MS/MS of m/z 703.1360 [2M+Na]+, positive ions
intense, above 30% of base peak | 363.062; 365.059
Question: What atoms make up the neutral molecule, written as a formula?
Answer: C17H13ClN4O2
Question: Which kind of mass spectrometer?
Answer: Bruker timsTOF Pro 2
Question: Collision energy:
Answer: 20 eV
Question: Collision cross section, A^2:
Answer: 241.7
